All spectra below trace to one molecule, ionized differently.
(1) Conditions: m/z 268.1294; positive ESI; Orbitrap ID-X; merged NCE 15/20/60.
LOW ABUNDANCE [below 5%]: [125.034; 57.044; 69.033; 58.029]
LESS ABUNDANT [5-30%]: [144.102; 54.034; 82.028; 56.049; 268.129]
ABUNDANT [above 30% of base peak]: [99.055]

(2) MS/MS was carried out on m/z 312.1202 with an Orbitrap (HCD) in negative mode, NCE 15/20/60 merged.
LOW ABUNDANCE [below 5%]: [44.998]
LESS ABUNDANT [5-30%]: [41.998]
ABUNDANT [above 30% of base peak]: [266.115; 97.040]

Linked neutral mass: 267.1221 from 268.1294 as [M+H]+; 267.1220 from 312.1202 as [M+HCOO]-
1. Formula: C12H17N3O4
2. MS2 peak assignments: from the [M+HCOO]- precursor, 266.115 C12H16N3O4-; 97.040 C4H5N2O-; 41.998 CNO-
3. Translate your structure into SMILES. Cc1cc(NC(=O)NCC2CC3COCC3O2)on1
